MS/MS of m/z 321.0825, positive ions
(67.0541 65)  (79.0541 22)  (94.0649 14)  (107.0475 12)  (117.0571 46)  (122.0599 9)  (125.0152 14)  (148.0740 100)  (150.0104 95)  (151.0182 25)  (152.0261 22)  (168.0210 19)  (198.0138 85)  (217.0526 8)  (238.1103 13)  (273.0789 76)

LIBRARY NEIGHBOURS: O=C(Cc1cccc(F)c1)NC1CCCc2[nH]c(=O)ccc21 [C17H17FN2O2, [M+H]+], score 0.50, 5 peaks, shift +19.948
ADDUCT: [M+H]+
NEUTRAL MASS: 320.0750
FORMULA: C16H17ClN2OS
PRECURSOR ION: C16H18ClN2OS+
FRAGMENTS: 273.0789 C15H14ClN2O+, 238.1103 C15H14N2O+, 217.0526 C12H10ClN2+, 125.0152 C7H6Cl+
SMILES: CSc1nc2c(c(=O)n1-c1cccc(Cl)c1C)CCCC2
INSTRUMENT: Orbitrap ID-X
COLLISION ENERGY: NCE 60
